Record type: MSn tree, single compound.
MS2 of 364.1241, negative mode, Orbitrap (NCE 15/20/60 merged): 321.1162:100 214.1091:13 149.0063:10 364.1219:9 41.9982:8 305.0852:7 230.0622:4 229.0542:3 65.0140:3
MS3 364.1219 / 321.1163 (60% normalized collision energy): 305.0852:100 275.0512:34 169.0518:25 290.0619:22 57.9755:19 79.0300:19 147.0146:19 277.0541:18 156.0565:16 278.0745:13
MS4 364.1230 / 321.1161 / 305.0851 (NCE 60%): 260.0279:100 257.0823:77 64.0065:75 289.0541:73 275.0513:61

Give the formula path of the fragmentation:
C19H18N5OS-, minus CHNO gives C18H17N4S-, minus CH4 gives C17H13N4S-
1. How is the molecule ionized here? [M-H]-
2. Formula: C19H19N5OS
3. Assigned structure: CCc1c(C#N)c(SC(C(N)=O)c2ccccc2)nc(N(C)C)c1C#N
